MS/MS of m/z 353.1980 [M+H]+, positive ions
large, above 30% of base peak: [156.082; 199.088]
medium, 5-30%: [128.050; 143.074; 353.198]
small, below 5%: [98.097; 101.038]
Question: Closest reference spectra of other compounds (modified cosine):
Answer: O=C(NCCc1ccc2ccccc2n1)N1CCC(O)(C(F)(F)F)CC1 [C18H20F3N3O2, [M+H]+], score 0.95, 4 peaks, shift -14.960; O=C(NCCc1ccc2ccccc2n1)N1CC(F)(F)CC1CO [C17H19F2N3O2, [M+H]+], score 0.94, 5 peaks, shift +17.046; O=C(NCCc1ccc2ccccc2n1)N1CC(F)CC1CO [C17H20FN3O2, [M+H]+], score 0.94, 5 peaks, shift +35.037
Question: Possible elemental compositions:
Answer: C20H24N4O2 (+2.3 ppm), C15H25ClN8 (+4.7 ppm), C12H29ClN8S (-4.9 ppm), C15H30FN2O4P (-5.7 ppm), C10H28N10S2 (-9.3 ppm); 40 CHNOPSFCl formulas within 10 ppm
Question: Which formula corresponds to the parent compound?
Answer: C20H24N4O2
Question: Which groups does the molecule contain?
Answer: lactam; urea; benzene ring; pyridine; piperazine
Question: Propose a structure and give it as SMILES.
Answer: O=C1CN(C(=O)NCCc2ccc3ccccc3n2)C2CCCCC2N1
Question: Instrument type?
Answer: Bruker timsTOF Pro 2
Question: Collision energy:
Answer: stepped 20/40/60 eV
Question: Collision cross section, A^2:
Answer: 189.1
